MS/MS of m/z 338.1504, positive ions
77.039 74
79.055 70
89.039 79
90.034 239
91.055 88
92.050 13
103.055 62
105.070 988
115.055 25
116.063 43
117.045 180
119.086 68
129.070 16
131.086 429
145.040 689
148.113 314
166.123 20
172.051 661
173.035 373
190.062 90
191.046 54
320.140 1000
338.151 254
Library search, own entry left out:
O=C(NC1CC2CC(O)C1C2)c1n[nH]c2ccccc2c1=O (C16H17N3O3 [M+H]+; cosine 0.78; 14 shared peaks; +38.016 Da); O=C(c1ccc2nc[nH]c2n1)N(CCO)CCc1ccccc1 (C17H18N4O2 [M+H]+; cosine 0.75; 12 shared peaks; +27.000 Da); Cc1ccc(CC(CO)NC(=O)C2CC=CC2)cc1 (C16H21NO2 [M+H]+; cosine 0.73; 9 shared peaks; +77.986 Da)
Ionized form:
[M+H]+
Best-fit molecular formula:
C19H19N3O3
What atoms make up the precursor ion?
C19H20N3O3+
Main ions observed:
320.140 C19H18N3O2+, 172.051 C9H6N3O+, 145.040 C8H5N2O+, 131.086 C10H11+, 105.070 C8H9+
Fingerprint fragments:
91.055 = benzyl/tropylium; 77.039 = phenyl
Enter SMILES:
C(=O)(NC(CO)Cc1cccc(C)c1)c1n[nH]c2ccccc2c1=O
What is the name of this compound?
N-[1-hydroxy-3-(3-methylphenyl)propan-2-yl]-4-oxo-1,4-dihydrocinnoline-3-carboxamide
Which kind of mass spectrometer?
Bruker timsTOF Pro 2
Which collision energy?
20/40/60 eV combined
CCS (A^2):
180.2
